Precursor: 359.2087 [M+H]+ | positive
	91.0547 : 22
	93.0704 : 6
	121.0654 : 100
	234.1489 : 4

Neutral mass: 358.2005. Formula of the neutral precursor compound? C19H26N4O3. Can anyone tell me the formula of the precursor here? C19H27N4O3+. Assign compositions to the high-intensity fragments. 121.0654 C8H9O+; 93.0704 C7H9+; 91.0547 C7H7+. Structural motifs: methoxy, tertiary amine, benzene ring. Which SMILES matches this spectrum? COc1ccccc1CN(Cc1nnc2n1CCOC2)CC1CCCO1. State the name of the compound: [(2-methoxyphenyl)methyl][(oxolan-2-yl)methyl]({5H,6H,8H-[1,2,4]triazolo[3,4-c][1,4]oxazin-3-yl}methyl)amine. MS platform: Bruker timsTOF Pro 2. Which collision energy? 40 eV. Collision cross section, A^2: 179.1.
